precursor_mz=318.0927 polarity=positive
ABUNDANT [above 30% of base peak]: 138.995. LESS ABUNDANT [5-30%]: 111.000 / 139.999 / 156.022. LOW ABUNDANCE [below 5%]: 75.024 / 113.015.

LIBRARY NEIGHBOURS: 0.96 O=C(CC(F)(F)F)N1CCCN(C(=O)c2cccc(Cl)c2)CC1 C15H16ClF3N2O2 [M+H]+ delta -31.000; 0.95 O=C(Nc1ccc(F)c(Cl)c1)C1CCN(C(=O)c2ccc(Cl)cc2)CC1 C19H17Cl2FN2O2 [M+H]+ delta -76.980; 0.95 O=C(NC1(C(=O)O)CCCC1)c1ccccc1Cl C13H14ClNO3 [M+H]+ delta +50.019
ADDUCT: [M+H]+
NEUTRAL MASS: 317.0852
FORMULA: C14H20ClNO3S
FRAGMENTS: 156.022 C7H7ClNO+, 138.995 C7H4ClO+, 111.000 C6H4Cl+
GROUPS: amide; sulfone; benzene ring; aryl chloride
SMILES: CCC(CC)(CNC(=O)c1cccc(Cl)c1)S(C)(=O)=O
INSTRUMENT: Bruker timsTOF Pro 2
COLLISION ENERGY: 40 eV
CCS: 170.3
